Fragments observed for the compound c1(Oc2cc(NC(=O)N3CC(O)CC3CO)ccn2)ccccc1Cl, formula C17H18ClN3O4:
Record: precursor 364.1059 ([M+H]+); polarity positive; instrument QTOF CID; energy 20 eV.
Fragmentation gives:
high [30-100%]	118.0868 247.0276 364.1063
